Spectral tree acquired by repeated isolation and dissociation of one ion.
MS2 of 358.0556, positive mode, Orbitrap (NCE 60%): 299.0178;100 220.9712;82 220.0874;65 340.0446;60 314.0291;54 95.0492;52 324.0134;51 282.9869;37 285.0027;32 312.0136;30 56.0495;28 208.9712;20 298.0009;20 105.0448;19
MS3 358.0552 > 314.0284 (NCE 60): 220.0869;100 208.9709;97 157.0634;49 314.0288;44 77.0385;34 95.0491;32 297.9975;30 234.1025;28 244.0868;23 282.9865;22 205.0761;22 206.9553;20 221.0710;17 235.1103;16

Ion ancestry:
C17H17BrN3O+ -(C2H4O)-> C15H13BrN3+
In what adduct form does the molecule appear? [M+H]+. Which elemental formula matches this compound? C17H16BrN3O. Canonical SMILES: CN(CCO)c1nc(-c2ccccc2)c2cc(Br)ccc2n1.
